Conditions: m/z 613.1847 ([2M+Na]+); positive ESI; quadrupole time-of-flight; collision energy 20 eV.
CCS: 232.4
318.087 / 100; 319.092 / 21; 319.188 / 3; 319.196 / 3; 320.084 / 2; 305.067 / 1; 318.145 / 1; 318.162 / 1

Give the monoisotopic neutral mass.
295.0975
Determine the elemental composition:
C15H18ClNO3
Can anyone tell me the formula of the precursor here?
C30H36Cl2N2NaO6+
